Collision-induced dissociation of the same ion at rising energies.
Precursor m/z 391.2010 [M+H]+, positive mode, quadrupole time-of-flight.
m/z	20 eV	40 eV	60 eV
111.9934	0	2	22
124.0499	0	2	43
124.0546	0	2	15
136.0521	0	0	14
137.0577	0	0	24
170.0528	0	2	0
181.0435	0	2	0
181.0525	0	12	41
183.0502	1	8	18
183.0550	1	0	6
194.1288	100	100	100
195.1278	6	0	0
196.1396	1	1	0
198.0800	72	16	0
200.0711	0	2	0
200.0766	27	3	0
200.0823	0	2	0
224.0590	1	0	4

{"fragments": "198.0800 C9H13ClN3+; 194.1288 C10H16N3O+; 124.0499 C5H6N3O+; 111.9934 C5H3ClN+", "formula": "C19H27ClN6O", "smiles": "CC(C)CCc1cc(NC(=O)NC2CCN(c3ncccc3Cl)C2)n(C)n1"}
